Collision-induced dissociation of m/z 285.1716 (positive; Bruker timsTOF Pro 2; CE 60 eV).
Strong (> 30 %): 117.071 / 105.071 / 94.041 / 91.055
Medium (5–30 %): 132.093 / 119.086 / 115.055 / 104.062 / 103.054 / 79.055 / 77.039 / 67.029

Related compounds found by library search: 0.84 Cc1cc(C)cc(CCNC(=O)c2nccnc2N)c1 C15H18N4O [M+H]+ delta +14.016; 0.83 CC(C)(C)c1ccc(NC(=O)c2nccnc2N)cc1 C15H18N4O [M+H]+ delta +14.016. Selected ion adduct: [M+H]+. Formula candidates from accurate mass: C8H22ClFN8 (+1.1 ppm), C16H20N4O (+2.2 ppm), C15H25ClN2O (-4.3 ppm), C11H26FN2O3P (-7.7 ppm), C12H26ClFN2O2 (-8.3 ppm); 17 CHNOPSFCl formulas within 10 ppm. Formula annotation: C16H20N4O. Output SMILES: CC(C)c1ccc(CCNC(=O)c2nccnc2N)cc1.
